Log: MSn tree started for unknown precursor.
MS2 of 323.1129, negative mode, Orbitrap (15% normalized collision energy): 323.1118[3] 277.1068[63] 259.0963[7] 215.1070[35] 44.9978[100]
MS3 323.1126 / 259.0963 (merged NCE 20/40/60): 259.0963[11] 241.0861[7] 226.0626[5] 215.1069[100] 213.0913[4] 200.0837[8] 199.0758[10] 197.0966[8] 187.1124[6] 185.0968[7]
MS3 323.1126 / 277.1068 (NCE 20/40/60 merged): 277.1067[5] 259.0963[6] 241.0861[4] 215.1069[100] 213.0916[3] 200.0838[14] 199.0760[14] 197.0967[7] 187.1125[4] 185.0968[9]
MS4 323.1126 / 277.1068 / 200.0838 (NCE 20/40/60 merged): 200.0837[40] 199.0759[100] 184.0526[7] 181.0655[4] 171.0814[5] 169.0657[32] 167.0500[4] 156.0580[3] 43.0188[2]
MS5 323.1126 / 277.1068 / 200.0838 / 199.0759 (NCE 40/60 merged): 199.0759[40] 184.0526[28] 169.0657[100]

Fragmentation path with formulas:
C16H19O7-, minus CH4O3 gives C15H15O4-
C16H19O7-, minus CH2O2 gives C15H17O5-, minus C2H5O3 gives C13H12O2-, minus H gives C13H11O2-
Which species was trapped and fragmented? [M+HCOO]-. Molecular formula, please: C15H18O5. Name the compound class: Gamma butyrolactones. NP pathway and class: Terpenoids > Sesquiterpenoids > Guaiane sesquiterpenoids. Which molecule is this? 11beta,13-Dihydrolactucin. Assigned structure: CC1=C2C(=O)C=C(CO)C2C2OC(=O)C(C)C2C(O)C1.
